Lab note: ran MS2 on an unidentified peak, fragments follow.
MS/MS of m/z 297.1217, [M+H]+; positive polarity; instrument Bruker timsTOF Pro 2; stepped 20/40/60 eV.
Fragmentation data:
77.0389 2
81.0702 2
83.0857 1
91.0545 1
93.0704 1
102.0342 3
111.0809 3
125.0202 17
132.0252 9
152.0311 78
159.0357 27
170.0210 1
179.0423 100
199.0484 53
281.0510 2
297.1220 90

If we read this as [M+H]+, the neutral should be 297.1217 - 1.0073 = 296.1144 Da.
The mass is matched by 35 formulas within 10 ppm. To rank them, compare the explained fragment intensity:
C15H15F3N2O +2.6 ppm, 99%
C13H12N8O +3.4 ppm, 87%
C13H20N4S2 +5.0 ppm, 87%
C12H16N4O5 +7.9 ppm, 87%
C10H21N2O6P +2.4 ppm, 85%
m/z 159.0357 cannot arise from C13H12N8O, but from C15H15F3N2O it is readily C9H4FN2+.
Of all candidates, C15H15F3N2O explains the product ions best (+2.6 ppm, RDBE 8).
Identify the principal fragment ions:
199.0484 C9H6F3N2+, loss of C6H10O
159.0357 C9H4FN2+, loss of C6H12F2O
152.0311 C8H4F2N+, loss of C7H12FNO
125.0202 C7H3F2+, loss of C8H13FN2O
111.0809 C7H11O+, loss of C8H5F3N2
Pieces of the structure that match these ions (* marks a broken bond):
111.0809 *CCC1(C*)CCOC1
Formula C15H15F3N2O - structure N#Cc1ccc(C(F)(F)F)c(N2CCC3(CCOC3)C2)c1.
